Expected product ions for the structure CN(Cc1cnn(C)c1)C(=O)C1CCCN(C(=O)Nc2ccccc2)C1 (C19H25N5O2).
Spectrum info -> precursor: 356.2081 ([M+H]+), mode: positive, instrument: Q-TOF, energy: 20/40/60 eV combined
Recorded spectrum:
# large
95.061
# medium
169.098, 143.119
# small
219.161, 263.151, 356.209, 237.172, 84.082, 141.103
Ion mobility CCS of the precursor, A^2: 189.0
